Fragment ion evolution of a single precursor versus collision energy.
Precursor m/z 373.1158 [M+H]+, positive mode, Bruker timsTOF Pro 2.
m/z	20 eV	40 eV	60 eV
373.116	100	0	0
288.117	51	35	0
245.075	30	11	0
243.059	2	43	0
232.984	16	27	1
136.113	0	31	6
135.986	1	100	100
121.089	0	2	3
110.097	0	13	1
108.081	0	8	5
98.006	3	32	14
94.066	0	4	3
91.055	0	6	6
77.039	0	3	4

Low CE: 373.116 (C18H21N4OS2+) most intense. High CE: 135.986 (C6H2NOS+) most intense.
FRAGMENTS	288.117 C15H18N3OS+; 245.075 C13H13N2OS+; 243.059 C13H11N2OS+; 136.113 C9H14N+; 135.986 C6H2NOS+; 110.097 C7H12N+; 98.006 C4H4NS+
FORMULA	C18H20N4OS2
SMILES	CN(Cc1nccs1)C1CC12CCN(C(=O)c1sccc1C#N)CC2
